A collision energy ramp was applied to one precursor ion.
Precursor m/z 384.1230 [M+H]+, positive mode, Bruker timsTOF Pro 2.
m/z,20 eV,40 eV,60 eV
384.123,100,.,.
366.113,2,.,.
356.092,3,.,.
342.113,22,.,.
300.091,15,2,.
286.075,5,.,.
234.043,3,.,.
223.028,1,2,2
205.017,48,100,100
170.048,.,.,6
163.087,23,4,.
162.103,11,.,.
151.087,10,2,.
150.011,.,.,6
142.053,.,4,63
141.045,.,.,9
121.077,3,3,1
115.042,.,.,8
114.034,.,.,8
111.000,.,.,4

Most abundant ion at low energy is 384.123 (C19H19ClN5O2+); at high energy it is 205.017 (C10H6ClN2O+).
Which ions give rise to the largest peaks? 342.113 C17H17ClN5O+, 300.091 C16H15ClN3O+, 205.017 C10H6ClN2O+, 163.087 C9H11N2O+, 162.103 C9H12N3+, 151.087 C8H11N2O+, 142.053 C9H6N2+
Provide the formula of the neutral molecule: C19H18ClN5O2
Structural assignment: Cc1nnc(C23CCC2CCN3C(=O)c2ccn(-c3cccc(Cl)c3)n2)o1
